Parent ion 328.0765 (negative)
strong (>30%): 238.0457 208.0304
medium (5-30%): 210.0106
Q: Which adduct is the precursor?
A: [M-H]-
Q: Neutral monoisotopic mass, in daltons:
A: 329.0830
Q: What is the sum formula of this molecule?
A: C15H17ClFNO4
Q: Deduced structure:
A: CCOC(=O)CC(=O)NC1CCOC1c1ccc(Cl)c(F)c1
Q: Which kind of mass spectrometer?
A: Bruker timsTOF Pro 2
Q: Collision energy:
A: 20 eV
Q: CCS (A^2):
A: 184.7
